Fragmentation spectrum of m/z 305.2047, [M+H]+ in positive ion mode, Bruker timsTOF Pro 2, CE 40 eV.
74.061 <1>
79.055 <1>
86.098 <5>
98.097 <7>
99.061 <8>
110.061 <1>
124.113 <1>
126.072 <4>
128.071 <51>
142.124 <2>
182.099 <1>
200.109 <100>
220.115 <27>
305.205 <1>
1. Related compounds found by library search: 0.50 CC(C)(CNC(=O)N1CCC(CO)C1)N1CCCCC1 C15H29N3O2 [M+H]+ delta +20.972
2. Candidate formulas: C15H29FN2OS (-3.4 ppm), C15H26F2N2O2 (+3.9 ppm), C14H28N2O5 (-7.9 ppm); 13 CHNOPSFCl formulas within 10 ppm
3. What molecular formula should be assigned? C15H26F2N2O2
4. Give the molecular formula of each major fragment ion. 220.115 C10H16F2NO2+, 200.109 C10H15FNO2+, 128.071 C6H10NO2+
5. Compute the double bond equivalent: 3
6. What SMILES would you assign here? C1(C(=O)NC(CO)CN2CCCCC2)CCC(F)(F)CC1
